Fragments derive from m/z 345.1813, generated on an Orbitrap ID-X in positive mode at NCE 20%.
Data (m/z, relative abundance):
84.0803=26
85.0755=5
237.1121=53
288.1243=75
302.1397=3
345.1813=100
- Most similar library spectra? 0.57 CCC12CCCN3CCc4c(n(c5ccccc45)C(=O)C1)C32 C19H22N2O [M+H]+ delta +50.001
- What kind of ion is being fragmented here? [M+H]+
- Anyone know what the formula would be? C20H20N6
- The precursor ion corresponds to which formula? C20H21N6+
- Assign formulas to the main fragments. 302.1397 C18H16N5+, 288.1243 C17H14N5+, 85.0755 C4H9N2+, 84.0803 C5H10N+
- Write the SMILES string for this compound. CN1CCN(c2nc3ccccc3c3nc(-c4ccccc4)nn23)CC1
